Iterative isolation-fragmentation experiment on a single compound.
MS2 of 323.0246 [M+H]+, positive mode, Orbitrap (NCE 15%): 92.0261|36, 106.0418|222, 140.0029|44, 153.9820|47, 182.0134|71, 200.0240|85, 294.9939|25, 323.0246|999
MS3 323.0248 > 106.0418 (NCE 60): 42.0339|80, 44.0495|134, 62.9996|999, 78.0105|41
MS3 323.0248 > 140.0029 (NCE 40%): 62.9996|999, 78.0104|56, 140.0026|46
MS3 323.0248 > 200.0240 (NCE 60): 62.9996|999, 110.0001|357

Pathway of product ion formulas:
C9H19Cl3N2O2P+ -(C5H10Cl2NO2P)-> C4H9ClN+
C9H19Cl3N2O2P+ -(C5H11ClNO2P)-> C4H8Cl2N+
FORMULA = C9H18Cl3N2O2P
NAME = Trofosfamide
SMILES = O=P1(N(CCCl)CCCl)OCCCN1CCCl
